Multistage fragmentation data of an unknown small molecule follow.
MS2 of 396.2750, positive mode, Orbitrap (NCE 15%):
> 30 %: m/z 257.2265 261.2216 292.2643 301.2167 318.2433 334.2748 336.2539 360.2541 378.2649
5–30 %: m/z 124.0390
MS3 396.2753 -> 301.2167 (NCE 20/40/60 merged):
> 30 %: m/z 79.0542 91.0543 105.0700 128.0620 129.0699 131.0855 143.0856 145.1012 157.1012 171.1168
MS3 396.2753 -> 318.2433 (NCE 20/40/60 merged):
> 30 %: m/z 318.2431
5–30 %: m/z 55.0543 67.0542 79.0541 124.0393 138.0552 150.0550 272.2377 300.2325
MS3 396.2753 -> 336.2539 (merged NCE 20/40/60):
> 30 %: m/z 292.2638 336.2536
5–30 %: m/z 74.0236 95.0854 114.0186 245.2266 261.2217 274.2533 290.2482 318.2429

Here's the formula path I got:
C22H38NO5+ -(C2H4O2)-> C20H34NO3+
Question: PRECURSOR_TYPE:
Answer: [M+H-2H2O]+
Question: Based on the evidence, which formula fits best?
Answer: C22H41NO7
Question: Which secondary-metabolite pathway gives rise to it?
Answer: Fatty acids > Sphingolipids
Question: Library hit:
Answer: Sphingofungin D
Question: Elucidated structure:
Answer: CCCCCCC(O)CCCCCCC=CC(O)C(O)C(O)C(NC(C)=O)C(=O)O
